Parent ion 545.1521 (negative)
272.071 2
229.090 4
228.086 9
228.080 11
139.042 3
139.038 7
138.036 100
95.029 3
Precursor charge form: [2M-H]-. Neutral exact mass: 273.0801. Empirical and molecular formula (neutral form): C15H12FNO3. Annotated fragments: 138.036 C7H5FNO-. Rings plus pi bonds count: 10. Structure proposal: O=C(O)c1cccc(CNC(=O)c2cccc(F)c2)c1. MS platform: Bruker timsTOF Pro 2. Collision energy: 60 eV. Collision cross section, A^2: 225.1.
